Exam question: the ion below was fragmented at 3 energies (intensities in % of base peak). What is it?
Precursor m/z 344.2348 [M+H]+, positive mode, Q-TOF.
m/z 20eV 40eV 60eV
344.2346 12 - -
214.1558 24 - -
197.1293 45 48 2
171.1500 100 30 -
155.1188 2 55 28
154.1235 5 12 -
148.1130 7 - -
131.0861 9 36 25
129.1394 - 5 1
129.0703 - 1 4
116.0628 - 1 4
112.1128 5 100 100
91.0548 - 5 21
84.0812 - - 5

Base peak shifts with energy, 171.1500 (C9H19N2O+) first, then 112.1128 (C7H14N+) at the top of the ramp.
- Note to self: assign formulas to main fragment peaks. 214.1558 C10H20N3O2+, 197.1293 C10H17N2O2+, 171.1500 C9H19N2O+, 155.1188 C8H15N2O+, 154.1235 C9H16NO+, 131.0861 C10H11+, 112.1128 C7H14N+, 91.0548 C7H7+
- Composition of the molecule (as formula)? C20H29N3O2
- Can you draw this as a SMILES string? C1(C)(NC(=O)NCCC2CCN(C(C)=O)CC2)Cc2ccccc2C1
